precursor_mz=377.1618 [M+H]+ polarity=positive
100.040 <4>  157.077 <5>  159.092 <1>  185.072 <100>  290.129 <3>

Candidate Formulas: C11H29N4O6PS (0.0 ppm), C15H25ClF4N2O2 (+1.2 ppm), C21H20N4O3 (+2.6 ppm), C17H28O7S (-2.8 ppm), C16H26FN2O5P (-4.8 ppm); 102 CHNOPSFCl formulas within 10 ppm
Formula: C21H20N4O3
Precursor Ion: C21H21N4O3+
Smiles: Cc1nc2ccc(C(=O)Nc3ccc(CN4CCOC4=O)cc3)cc2nc1C
Name: 2,3-dimethyl-N-{4-[(2-oxo-1,3-oxazolidin-3-yl)methyl]phenyl}quinoxaline-6-carboxamide
Instrument: Bruker timsTOF Pro 2
Collision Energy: 40 eV
Ccs: 185.5
